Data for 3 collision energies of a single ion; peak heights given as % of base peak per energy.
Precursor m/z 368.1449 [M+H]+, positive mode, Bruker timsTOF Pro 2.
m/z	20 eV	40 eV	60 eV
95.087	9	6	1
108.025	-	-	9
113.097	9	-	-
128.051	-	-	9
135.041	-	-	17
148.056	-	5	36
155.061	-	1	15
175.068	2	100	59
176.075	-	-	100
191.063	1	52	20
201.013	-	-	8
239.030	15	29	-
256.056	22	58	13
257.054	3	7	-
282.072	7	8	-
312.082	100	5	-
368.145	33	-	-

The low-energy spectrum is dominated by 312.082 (C13H15FN3O3S+), the high-energy spectrum by 176.075 (C7H14NO2S+).
fragments: 312.082 C13H15FN3O3S+, 256.056 C10H11FN3O2S+, 239.030 C10H8FN2O2S+, 176.075 C7H14NO2S+, 175.068 C10H8FN2+
formula: C17H22FN3O3S
smiles: Cc1cnn(-c2ccc(S(=O)(=O)NC3CCOC(C)(C)C3)cc2F)c1
